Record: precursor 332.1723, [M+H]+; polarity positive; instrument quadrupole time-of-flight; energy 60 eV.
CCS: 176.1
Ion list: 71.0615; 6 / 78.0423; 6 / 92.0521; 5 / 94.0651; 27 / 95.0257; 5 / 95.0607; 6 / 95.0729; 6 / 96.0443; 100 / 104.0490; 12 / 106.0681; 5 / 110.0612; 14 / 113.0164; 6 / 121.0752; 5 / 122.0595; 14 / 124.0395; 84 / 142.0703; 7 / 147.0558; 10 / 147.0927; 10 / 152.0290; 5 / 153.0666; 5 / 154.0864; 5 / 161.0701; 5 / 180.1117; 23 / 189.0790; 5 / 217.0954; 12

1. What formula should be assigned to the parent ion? C16H22N5O3+
2. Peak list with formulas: 147.0927 C9H11N2+; 124.0395 C6H6NO2+; 96.0443 C5H6NO+
3. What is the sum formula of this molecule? C16H21N5O3
4. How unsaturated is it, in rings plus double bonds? 9
5. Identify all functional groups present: amide; phenol; aniline nitrogen; pyrrolidine; pyrimidine
6. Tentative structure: CCc1nc(C(=O)N2CCC(c3cc(O)nc(N(C)C)n3)C2)co1
